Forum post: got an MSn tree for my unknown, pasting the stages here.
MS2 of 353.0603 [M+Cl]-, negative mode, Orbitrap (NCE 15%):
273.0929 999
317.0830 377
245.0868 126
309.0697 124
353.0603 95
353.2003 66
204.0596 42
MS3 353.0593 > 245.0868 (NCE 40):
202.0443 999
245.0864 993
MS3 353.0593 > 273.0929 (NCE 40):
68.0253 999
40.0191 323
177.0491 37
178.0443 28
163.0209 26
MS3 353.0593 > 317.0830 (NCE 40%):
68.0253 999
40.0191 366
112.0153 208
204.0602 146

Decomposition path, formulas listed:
C13H14ClN6O2S- -(CHClO2)-> C12H13N6S-
C13H14ClN6O2S- -(ClH)-> C13H13N6O2S-
1. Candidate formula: C13H14N6O2S
2. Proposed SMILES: CCc1cc2c(NCCn3cc(C(=O)O)nn3)ncnc2s1
